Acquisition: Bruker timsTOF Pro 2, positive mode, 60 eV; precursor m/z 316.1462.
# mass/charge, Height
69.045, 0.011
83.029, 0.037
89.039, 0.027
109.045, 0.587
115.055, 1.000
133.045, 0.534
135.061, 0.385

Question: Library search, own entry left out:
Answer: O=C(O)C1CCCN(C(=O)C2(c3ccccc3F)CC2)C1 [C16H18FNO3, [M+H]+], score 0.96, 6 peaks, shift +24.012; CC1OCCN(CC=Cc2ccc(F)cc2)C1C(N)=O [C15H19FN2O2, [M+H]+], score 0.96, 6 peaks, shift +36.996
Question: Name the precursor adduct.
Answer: [M+H]+
Question: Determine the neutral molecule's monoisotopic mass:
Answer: 315.1383
Question: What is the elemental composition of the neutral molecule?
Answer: C17H18FN3O2
Question: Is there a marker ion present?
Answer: 109.045 = fluorobenzyl
Question: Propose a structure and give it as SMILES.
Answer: O=C(NC1CC(O)C1n1cccn1)C1(c2ccccc2F)CC1
